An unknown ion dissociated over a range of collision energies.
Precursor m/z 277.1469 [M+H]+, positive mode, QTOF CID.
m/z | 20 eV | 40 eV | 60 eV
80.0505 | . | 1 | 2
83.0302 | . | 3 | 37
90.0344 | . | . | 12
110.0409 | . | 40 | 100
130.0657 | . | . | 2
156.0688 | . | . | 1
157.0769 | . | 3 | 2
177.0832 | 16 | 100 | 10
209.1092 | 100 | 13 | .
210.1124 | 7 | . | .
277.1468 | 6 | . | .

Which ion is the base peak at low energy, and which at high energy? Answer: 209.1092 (C11H14FN2O+) and 110.0409 (C6H5FN+), respectively.
1. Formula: C14H17FN4O
2. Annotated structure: COC1CC(c2ncc[nH]2)N(Cc2ccncc2F)C1
